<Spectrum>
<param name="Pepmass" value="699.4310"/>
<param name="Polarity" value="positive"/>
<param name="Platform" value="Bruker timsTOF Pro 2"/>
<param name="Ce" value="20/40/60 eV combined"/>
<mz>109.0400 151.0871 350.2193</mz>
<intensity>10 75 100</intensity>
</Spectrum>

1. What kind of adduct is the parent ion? [2M+H]+
2. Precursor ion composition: C34H55N10O6+
3. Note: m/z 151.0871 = C8H11N2O+
4. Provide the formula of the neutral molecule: C17H27N5O3
5. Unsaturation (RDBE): 7
6. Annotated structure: COCCN1C(=O)NC2CN(C(=O)c3cnn(C(C)C)c3C)CCC21
